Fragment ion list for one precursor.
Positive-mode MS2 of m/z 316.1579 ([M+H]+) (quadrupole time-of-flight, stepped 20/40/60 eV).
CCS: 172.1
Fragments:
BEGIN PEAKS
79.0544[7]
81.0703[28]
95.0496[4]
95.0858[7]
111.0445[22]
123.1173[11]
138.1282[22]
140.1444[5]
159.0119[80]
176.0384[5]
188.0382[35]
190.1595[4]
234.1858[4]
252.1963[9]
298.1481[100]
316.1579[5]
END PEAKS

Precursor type [M+H]+; M(neutral) = 316.1579 - 1.0073 = 315.1506 Da.
Got 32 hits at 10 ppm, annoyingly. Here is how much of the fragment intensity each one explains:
C13H19F2N5O2 -0.2 ppm, 96%
C15H25NO4S +0.6 ppm, 100%
C16H18FN5O +3.4 ppm, 90%
Most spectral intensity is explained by C15H25NO4S; it sits at +0.6 ppm with RDBE 4.
With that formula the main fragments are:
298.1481 C15H24NO3S+, loss of water (H2O)
188.0382 C7H10NO3S+, loss of C8H16O
159.0119 C6H7O3S+, loss of C9H19NO
140.1444 C9H18N+, loss of C6H8O4S
138.1282 C9H16N+, loss of C6H10O4S
123.1173 C9H15+, loss of C6H11NO4S
95.0858 C7H11+, loss of C8H15NO4S
81.0703 C6H9+, loss of C9H17NO4S
79.0544 C6H7+, loss of C9H19NO4S
Bond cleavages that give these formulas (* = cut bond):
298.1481 *CCC1(CNS(=O)(=O)c2cc(C)oc2C)CCCCC1
188.0382 *CNS(=O)(=O)c1cc(C)oc1C
159.0119 *S(=O)(=O)c1cc(C)oc1C
140.1444 *CCC1(CN*)CCCCC1
Final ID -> Cc1cc(S(=O)(=O)NCC2(CCO)CCCCC2)c(C)o1 | C15H25NO4S
